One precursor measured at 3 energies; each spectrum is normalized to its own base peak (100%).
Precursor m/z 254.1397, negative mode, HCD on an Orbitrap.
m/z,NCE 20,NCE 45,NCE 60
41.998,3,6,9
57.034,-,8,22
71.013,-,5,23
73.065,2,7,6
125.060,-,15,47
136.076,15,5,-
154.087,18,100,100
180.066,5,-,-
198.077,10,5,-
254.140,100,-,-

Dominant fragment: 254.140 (C13H20NO4-) at low energy, 154.087 (C8H12NO2-) at high energy.
Question: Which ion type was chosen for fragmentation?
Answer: [M-H]-
Question: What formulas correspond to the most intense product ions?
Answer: 198.077 C9H12NO4-, 154.087 C8H12NO2-, 136.076 C8H10NO-, 71.013 C3H3O2-, 57.034 C3H5O-
Question: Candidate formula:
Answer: C13H21NO4
Question: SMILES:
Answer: CC(C)(C)OC(=O)N1CC(C2CC(C(=O)O)C2)C1
